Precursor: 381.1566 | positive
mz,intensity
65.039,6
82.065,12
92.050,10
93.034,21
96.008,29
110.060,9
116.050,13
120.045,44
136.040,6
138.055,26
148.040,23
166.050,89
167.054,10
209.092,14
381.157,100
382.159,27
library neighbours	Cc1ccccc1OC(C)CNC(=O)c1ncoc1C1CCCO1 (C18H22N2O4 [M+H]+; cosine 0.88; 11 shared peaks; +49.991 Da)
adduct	[M+H]+
formula	C20H20N4O4
precursor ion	C20H21N4O4+
fragments	209.092 C10H13N2O3+, 166.050 C8H8NO3+, 148.040 C8H6NO2+, 138.055 C7H8NO2+, 120.045 C7H6NO+, 116.050 C8H6N+, 96.008 C4H2NO2+, 93.034 C6H5O+
groups	amide, lactam, nitrile, benzene ring, piperazine
smiles	c1cc(C#N)ccc1CN1CCN(C(=O)c2ncoc2C2CCCO2)CC1=O
instrument	Bruker timsTOF Pro 2
collision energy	stepped 20/40/60 eV
ccs	191.3
